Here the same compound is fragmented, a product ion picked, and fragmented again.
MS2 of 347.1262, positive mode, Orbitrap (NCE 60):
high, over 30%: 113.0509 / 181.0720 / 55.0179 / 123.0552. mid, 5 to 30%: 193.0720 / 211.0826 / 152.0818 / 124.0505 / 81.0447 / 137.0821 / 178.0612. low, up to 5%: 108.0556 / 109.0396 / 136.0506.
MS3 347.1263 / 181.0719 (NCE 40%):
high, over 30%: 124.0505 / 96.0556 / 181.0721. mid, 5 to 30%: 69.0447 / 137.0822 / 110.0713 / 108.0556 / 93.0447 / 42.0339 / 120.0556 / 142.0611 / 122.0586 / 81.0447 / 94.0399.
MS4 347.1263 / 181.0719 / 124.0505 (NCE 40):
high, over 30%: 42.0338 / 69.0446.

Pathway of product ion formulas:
C15H16FN6O3+, minus C8H7FN2O gives C7H9N4O2+, minus C2H3NO gives C5H6N3O+
Q: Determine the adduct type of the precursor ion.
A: [M+H]+
Q: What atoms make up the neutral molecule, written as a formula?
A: C15H15FN6O3
Q: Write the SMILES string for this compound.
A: Cn1c(=O)c2c(ncn2CCC(=O)Nc2ccncc2F)n(C)c1=O
